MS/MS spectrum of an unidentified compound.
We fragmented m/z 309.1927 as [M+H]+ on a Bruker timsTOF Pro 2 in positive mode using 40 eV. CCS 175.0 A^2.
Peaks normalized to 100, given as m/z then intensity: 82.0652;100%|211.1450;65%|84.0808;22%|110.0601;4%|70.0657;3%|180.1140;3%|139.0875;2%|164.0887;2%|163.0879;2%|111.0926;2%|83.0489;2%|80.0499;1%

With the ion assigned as [M+H]+, the free molecule has mass 309.1927 - 1.0073 = 308.1854.
Formula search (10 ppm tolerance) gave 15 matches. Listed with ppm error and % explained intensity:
C15H24N4O3 +1.9 ppm, 99%
C9H25N8O2P +5.2 ppm, 97%
C13H23F3N4O +9.8 ppm, 97%
The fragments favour C15H24N4O3 (+1.9 ppm; RDBE 6).
Assign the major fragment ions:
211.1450 C11H19N2O2+, loss of C4H6N2O
180.1140 C9H14N3O+, loss of C6H11NO2
110.0601 C6H8NO+, loss of C9H17N3O2
84.0808 C5H10N+, loss of C10H15N3O3
82.0652 C5H8N+, loss of C10H17N3O3
70.0657 C4H8N+, loss of C11H17N3O3; pyrrolinium (proline/pyrrolidine immonium)
The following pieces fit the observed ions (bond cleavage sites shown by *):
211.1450 *C1CCCN1CC(=O)NCC1CCOC1
180.1140 *CN1CCCC1c1noc(CC)n1
110.0601 *C(=O)CN1CCCC1*
84.0808 *CN1CCCC1*
Confirmed: CCc1nc(C2CCCN2CC(=O)NCC2CCOC2)no1 (C15H24N4O3).
